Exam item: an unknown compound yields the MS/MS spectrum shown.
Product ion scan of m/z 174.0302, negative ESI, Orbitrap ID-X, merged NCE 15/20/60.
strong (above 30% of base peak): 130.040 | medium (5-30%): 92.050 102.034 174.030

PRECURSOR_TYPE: [M-H]-. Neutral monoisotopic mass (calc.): 175.0382. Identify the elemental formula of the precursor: C8H4N3O2-. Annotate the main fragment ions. 130.040 C7H4N3-. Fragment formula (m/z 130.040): C7H4N3-. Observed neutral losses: CO2 (carbon dioxide) to 130.040. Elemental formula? C8H5N3O2. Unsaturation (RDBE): 8. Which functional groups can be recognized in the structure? carboxylic acid, benzene ring. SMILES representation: O=C(O)c1nnc2ccccc2n1.
